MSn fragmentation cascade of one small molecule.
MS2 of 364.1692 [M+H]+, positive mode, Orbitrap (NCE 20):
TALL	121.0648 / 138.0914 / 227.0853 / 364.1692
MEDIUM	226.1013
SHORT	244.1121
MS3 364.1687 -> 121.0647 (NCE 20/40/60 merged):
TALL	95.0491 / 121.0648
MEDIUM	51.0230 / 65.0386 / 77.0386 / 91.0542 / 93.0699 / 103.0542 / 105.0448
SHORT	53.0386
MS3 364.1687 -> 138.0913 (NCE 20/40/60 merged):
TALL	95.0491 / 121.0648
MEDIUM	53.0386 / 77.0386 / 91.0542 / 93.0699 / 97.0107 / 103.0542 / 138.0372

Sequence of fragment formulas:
C18H26N3O3S+ -(C10H17N3O2S)-> C8H9O+
C18H26N3O3S+ -(C10H14N2O2S)-> C8H12NO+
Chemical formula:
C18H25N3O3S
Which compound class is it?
Organoheterocyclic compounds / Biotin and derivatives
Molecular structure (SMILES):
N1C(=O)NC2CSC(CCCCC(=O)NCCc3ccc(O)cc3)C12
Which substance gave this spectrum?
Biotinyl tyramide
